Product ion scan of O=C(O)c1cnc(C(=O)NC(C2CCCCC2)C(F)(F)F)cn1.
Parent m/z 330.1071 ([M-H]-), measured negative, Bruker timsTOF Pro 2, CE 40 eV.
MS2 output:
+++ (30-100%) at m/z 79.0293.
++ (5-30%) at m/z 191.0977, 202.0983, 218.1108, 219.0936, 226.0986, 246.1054, 286.1158.
+ (0-5%) at m/z 68.9952, 120.0815, 121.0269, 216.1129.
CCS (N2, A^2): 182.7
